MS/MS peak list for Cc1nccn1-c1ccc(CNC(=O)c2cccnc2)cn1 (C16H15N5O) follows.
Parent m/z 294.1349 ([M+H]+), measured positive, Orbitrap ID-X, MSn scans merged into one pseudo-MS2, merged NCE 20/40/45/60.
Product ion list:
HIGH, over 30%: 294.135 [C16H16N5O+] / 173.095 [C10H11N3+] | MID, 5 to 30%: 78.034 [C5H4N+] / 132.068 / 131.060 / 106.029 [C6H4NO+] / 51.023 / 172.087 [C10H10N3+]
